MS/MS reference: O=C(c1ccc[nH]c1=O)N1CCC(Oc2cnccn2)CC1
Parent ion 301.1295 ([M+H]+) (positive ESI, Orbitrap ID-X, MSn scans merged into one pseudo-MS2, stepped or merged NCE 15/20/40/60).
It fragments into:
strong (>30%): 112.0392 122.0235 140.0340 151.0500 205.0971
medium (5-30%): 53.9974 56.0494 66.0337 67.0177 67.0541 84.0806 94.0286 301.1298
weak (<5%): 41.0386 84.0442 139.0502
